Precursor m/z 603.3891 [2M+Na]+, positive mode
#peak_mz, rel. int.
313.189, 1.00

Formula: C17H26N2O2
Instrument: Bruker timsTOF Pro 2
Collision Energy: 60 eV
Ccs: 245.6
